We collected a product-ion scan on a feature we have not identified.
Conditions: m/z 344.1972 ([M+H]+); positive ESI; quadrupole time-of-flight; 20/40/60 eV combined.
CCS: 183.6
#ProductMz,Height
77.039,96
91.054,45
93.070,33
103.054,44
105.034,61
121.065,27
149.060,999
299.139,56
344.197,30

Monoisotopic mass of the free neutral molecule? 343.1896. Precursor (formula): C19H26N3O3+. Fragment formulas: 299.139 C17H19N2O3+, 149.060 C9H9O2+, 105.034 C7H5O+, 91.054 C7H7+, 77.039 C6H5+. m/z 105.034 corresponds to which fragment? C7H5O+. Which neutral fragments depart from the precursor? C2H7N (dimethylamine or ethylamine) to 299.139. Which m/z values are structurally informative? 91.054 = benzyl/tropylium; 77.039 = phenyl. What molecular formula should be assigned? C19H25N3O3. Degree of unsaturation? 9. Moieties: amide; benzene ring; pyrazole. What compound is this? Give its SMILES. CCN(Cc1cccc2c1OCCO2)C(=O)c1cc(C(C)C)n(C)n1.
